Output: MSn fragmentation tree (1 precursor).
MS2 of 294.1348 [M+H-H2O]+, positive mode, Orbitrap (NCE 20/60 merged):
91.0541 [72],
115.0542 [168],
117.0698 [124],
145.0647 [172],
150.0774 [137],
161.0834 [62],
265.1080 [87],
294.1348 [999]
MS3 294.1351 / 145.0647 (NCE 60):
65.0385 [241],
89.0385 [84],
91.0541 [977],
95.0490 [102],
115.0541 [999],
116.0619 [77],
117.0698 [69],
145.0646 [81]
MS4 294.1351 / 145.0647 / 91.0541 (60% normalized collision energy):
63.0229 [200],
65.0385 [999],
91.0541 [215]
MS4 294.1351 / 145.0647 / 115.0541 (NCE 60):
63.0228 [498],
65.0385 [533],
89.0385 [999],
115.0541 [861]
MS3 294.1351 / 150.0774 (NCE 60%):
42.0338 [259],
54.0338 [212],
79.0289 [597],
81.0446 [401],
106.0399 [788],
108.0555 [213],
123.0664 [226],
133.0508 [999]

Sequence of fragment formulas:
C16H16N5O+, minus C6H7N5 gives C10H9O+, minus C3H2O gives C7H7+
C16H16N5O+, minus C6H7N5 gives C10H9O+, minus CH2O gives C9H7+
C16H16N5O+, minus C10H8O gives C6H8N5+
1. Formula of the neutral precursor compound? C16H17N5O2
2. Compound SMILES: Cn1cnc2c(NCC(O)c3ccc4c(c3)CCO4)ncnc21
